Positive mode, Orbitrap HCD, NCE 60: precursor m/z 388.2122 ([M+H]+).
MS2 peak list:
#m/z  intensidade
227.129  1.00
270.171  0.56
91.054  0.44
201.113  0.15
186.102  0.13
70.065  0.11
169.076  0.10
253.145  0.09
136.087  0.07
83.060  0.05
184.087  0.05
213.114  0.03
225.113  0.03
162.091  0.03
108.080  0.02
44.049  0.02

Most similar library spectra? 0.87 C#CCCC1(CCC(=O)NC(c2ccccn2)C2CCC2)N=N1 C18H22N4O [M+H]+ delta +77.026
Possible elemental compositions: C20H31F2NO2S (+1.5 ppm), C16H35Cl2N3O3 (-1.6 ppm), C12H27F2N7O5 (+1.9 ppm), C23H25N5O (-2.5 ppm); 27 CHNOPSFCl formulas within 5 ppm
Molecular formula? C23H25N5O
Which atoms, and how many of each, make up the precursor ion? C23H26N5O+
What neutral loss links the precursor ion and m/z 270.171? C8H6O
Key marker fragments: 91.054 = benzyl/tropylium
Sum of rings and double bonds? 14
Which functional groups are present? amide, aniline nitrogen, benzene ring, piperazine
Elucidated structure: Cc1ccc(Nc2ccc(N3CCN(C(=O)Cc4ccccc4)CC3)nn2)cc1
